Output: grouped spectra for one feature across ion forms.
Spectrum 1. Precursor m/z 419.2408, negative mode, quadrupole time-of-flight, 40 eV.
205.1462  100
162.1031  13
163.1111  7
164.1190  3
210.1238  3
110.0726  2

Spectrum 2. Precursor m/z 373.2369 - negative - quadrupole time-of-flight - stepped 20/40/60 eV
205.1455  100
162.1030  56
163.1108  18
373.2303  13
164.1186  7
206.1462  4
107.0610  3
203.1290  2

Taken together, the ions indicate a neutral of 374.2426 from 419.2408 as [M+HCOO]-; 374.2442 from 373.2369 as [M-H]-.
FORMULA: C19H30N6O2
FRAGMENTS: from the [M-H]- precursor, 205.1455 C11H17N4-, 164.1186 C9H14N3-, 162.1030 C9H12N3-, 107.0610 C6H7N2-
SMILES: CC1c2nnc(C3CCCC3)n2CCN1C(=O)NCCCN1CCCC1=O
